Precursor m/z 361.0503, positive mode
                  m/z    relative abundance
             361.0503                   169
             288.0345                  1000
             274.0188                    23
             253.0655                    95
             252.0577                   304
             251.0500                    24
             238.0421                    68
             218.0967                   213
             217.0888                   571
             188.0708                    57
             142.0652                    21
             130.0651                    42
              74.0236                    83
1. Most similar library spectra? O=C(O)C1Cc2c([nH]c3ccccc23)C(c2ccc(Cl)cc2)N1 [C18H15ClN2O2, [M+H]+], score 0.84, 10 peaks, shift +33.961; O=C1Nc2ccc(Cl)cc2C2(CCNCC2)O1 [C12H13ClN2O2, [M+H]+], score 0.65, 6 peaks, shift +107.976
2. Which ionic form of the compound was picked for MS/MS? [M+H]+
3. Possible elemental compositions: C18H14Cl2N2O2 (-0.6 ppm), C22H13FS2 (-3.5 ppm), C7H16Cl2F2N4O6 (+4.2 ppm); 77 CHNOPSFCl formulas within 5 ppm
4. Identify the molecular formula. C18H14Cl2N2O2
5. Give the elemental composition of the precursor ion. C18H15Cl2N2O2+
6. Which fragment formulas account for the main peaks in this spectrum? 288.0345 C16H12Cl2N+, 253.0655 C16H12ClN+, 252.0577 C16H11ClN+, 218.0967 C16H12N+, 217.0888 C16H11N+
7. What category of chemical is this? Harmala alkaloids
8. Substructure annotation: carboxylic acid; secondary amine; benzene ring; indole; aryl chloride
9. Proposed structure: O=C(O)C1Cc2c([nH]c3ccccc23)C(c2ccc(Cl)cc2Cl)N1
10. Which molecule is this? GNF-Pf-4188
11. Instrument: Orbitrap ID-X
12. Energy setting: NCE 15/20/60 merged
